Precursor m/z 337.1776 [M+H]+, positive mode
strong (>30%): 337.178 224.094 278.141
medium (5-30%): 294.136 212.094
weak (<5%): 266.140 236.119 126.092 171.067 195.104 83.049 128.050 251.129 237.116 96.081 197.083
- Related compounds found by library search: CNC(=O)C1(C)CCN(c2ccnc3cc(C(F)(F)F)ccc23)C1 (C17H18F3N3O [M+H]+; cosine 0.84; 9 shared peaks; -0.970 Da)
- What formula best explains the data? C18H20N6O
- Which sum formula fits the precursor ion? C18H21N6O+
- What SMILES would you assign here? CNC(=O)C1(C)CCN(c2cc(-c3ccccc3)nc3ncnn23)C1
- Compound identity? N,3-dimethyl-1-{5-phenyl-[1,2,4]triazolo[1,5-a]pyrimidin-7-yl}pyrrolidine-3-carboxamide
- Which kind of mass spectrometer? Bruker timsTOF Pro 2
- Energy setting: 40 eV
- Collision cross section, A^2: 184.4
